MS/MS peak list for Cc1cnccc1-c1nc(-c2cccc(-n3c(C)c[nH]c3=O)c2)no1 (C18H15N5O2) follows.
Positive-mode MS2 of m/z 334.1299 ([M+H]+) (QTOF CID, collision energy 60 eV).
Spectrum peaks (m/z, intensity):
92.050/96 C6H6N+
93.058/100 C6H7N+
120.045/8
130.066/2
145.077/3 C9H9N2+
170.072/3
